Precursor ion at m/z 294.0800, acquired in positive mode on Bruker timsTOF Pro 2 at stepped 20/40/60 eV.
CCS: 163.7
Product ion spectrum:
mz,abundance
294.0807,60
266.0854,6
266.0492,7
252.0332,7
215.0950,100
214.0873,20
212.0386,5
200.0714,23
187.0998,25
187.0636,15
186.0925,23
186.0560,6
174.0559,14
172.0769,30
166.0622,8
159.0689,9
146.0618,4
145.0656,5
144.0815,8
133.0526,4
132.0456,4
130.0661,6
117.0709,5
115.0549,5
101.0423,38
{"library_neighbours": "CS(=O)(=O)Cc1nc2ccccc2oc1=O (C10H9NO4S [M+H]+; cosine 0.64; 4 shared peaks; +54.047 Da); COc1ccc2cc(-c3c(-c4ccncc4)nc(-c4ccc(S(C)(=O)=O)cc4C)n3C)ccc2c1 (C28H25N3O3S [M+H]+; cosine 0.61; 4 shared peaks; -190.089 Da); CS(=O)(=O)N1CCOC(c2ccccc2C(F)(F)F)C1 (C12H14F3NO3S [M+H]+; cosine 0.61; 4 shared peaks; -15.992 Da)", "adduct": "[M+H-CH3OH]+", "neutral_mass": "325.0984", "formula": "C15H19NO5S", "smiles": "COC(C(=O)N1CCOc2ccc(S(C)(=O)=O)cc21)C1CC1"}
